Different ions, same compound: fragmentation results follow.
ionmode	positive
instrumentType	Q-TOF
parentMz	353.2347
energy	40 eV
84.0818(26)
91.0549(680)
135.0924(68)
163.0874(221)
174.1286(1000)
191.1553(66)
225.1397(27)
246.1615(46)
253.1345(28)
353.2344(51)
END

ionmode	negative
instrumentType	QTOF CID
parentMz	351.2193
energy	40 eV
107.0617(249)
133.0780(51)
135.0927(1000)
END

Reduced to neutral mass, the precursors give 352.2274 from 353.2347 as [M+H]+; 352.2266 from 351.2193 as [M-H]-.
Question: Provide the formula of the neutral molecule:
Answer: C21H28N4O
Question: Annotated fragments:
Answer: from the [M-H]- precursor, 135.0927 C8H11N2-; 133.0780 C8H9N2-; 107.0617 C6H7N2-
Question: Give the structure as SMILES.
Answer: O=C(Cc1n[nH]c2c1CCCC2)NC1CCCN(Cc2ccccc2)C1
Question: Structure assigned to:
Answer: N-(1-benzylpiperidin-3-yl)-2-(4,5,6,7-tetrahydro-1H-indazol-3-yl)acetamide
